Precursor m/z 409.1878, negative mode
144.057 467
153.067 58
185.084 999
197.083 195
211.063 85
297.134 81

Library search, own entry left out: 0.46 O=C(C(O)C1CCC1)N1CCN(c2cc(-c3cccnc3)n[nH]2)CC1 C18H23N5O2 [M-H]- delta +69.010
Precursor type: [M-H]-
Candidate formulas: C22H26N4O4 (-0.8 ppm), C18H30F3N2O3P (+1.1 ppm), C17H35ClN4OS2 (+2.4 ppm); 101 CHNOPSFCl formulas within 10 ppm
Which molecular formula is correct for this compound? C22H26N4O4
SMILES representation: O=C(Nc1cc(NC(=O)C2CCCOC2)nc(-c2ccccc2)n1)C1CCCOC1
Instrument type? Bruker timsTOF Pro 2
Energy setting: 60 eV
Collision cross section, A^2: 209.7
